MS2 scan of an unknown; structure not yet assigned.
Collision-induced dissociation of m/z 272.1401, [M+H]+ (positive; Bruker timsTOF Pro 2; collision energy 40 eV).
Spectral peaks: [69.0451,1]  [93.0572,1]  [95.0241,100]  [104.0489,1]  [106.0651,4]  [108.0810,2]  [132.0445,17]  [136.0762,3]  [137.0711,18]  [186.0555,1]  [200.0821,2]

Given [M+H]+, one obtains M = 272.1401 - 1.0073 = 271.1328 Da.
Accurate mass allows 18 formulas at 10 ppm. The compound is C15H17N3O2 (+2.8 ppm, 9 rings plus double bonds).
Product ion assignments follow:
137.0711 C7H9N2O+, loss of C8H9NO
132.0445 C8H6NO+, loss of C7H12N2O
106.0651 C7H8N+, loss of C8H10N2O2
95.0241 C4H3N2O+, loss of C11H15NO
Candidate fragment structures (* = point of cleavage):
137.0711 *C(=O)c1cnn(C(C)C)c1
132.0445 *Nc1ccc2c(c1)COC2
95.0241 *C(=O)c1cnn(*)c1
The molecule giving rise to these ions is CC(C)n1cc(C(=O)Nc2ccc3c(c2)COC3)cn1 (C15H17N3O2).
Other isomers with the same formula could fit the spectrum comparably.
